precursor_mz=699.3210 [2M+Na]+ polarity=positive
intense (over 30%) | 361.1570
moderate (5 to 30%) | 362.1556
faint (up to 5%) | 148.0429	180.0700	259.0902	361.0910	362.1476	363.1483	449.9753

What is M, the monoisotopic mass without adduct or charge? 338.1664. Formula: C17H26N2O3S. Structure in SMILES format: Cc1csc(C2CCCCN2C(=O)CCOCC2CCCO2)n1. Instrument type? Bruker timsTOF Pro 2. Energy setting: 60 eV. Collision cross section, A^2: 253.6.
